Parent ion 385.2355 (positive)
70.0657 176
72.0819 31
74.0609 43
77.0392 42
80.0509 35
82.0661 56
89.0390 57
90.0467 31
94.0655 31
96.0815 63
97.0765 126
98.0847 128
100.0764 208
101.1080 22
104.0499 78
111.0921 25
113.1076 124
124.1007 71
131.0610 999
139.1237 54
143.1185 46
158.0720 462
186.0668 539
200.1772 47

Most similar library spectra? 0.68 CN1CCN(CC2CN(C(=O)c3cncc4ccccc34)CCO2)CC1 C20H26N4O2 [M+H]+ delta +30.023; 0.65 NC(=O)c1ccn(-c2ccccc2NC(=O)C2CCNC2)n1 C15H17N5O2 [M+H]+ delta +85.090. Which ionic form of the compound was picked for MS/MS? [M+H]+. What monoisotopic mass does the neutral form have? 384.2274. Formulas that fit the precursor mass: C20H28N6O2 (+2.2 ppm), C16H33FN2O7 (+2.7 ppm), C15H34FN4O4P (-5.1 ppm), C25H28N4 (-8.3 ppm), C20H33FN2O2S (+9.2 ppm); 51 CHNOPSFCl formulas within 10 ppm. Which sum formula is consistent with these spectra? C20H28N6O2. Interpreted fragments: 186.0668 C10H8N3O+, 158.0720 C9H8N3+, 100.0764 C5H10NO+, 98.0847 C5H10N2+, 70.0657 C4H8N+. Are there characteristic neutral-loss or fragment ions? 100.0764 = methylene-morpholinium. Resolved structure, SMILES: CN1CCN(CC2CN(C(=O)Cc3ccc(-n4cnnc4)cc3)CCO2)CC1. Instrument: Bruker timsTOF Pro 2. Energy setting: 60 eV. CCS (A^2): 181.6.
